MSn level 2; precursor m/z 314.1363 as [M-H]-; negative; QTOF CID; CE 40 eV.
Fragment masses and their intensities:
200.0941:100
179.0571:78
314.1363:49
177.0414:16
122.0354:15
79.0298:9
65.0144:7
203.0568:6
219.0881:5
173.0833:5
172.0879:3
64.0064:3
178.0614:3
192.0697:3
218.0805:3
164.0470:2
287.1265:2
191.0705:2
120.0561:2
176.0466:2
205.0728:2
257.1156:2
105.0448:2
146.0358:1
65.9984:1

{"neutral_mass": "315.1444", "fragments": "219.0881 C10H11N4O2-, 203.0568 C9H7N4O2-, 179.0571 C7H7N4O2-, 177.0414 C7H5N4O2-, 173.0833 C9H9N4-, 122.0354 C5H4N3O-, 79.0298 C4H3N2-, 65.0144 C3HN2-", "formula": "C14H17N7O2", "rdbe": "10", "smiles": "Cc1nnc2n1CC(Nc1c(C#N)c(=O)n(C)c(=O)n1C)CC2"}
